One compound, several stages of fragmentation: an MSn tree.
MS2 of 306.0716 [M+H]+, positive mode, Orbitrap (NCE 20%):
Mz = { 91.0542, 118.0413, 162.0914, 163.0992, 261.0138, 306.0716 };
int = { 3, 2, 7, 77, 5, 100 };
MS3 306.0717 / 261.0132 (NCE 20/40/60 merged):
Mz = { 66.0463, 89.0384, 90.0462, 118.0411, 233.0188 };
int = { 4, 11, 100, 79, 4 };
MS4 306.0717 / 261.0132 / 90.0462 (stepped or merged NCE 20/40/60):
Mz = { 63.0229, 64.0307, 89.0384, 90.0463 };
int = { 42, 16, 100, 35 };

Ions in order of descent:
C16H17ClNOS+, minus C2H7N gives C14H10ClOS+, minus C7H4ClOS gives C7H6+
1. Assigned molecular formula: C16H16ClNOS
2. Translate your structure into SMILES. c1(CSc2ccc(Cl)cc2)ccc(C(=O)NCC)cc1
